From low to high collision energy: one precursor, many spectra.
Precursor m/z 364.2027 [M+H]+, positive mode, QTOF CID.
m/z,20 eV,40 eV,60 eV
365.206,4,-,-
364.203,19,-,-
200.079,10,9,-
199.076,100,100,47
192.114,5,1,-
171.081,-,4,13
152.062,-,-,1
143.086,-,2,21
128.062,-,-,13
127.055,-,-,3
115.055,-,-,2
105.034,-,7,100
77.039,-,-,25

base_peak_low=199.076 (C13H11O2+); base_peak_high=105.034 (C7H5O+)
Exercise: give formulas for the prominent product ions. 199.076 C13H11O2+, 171.081 C12H11O+, 143.086 C11H11+, 128.062 C10H8+, 105.034 C7H5O+, 77.039 C6H5+. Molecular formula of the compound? C22H25N3O2. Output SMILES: Cc1cnn(C2CCCN(C(=O)c3c(-c4ccccc4)oc(C)c3C)C2)c1.
